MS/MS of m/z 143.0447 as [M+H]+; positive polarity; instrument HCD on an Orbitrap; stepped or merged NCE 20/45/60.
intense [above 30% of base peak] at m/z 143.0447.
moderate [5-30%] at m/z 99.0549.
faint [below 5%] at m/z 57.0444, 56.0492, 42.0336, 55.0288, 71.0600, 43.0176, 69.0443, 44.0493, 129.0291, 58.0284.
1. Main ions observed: 99.0549 C4H7N2O+, 71.0600 C3H7N2+, 57.0444 C2H5N2+, 55.0288 C2H3N2+
2. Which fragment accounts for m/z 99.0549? C4H7N2O+
3. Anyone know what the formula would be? C5H6N2O3
4. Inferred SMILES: Cn1c(C(=O)O)c[nH]c1=O
